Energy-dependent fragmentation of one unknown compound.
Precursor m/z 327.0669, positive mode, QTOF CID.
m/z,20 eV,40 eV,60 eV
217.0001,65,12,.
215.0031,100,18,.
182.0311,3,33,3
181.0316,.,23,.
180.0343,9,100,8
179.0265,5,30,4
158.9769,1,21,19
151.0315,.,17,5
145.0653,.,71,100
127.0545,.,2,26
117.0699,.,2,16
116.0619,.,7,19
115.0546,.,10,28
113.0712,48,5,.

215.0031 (C10H9Cl2O+) rules the low-energy spectrum, and 145.0653 (C10H9O+) rules the high-energy one.
{"adduct": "[M+H]+", "formula": "C15H16Cl2N2O2", "smiles": "C#CCCNC(=O)NC1CCCOc2c1ccc(Cl)c2Cl", "name": "3-(but-3-yn-1-yl)-1-(8,9-dichloro-2,3,4,5-tetrahydro-1-benzoxepin-5-yl)urea"}
